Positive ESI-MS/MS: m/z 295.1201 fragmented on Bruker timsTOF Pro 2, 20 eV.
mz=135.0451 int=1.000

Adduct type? [M+H]+
Candidate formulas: C16H14N4O2 (+3.9 ppm), C14H24Cl2O2 (-8.5 ppm), C21H14N2 (-9.8 ppm); 34 CHNOPSFCl formulas within 10 ppm
Molecular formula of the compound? C16H14N4O2
Detected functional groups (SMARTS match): amide; methoxy; benzene ring
Identify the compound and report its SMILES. COc1ccccc1C(=O)Nc1ccccc1-c1nnc[nH]1
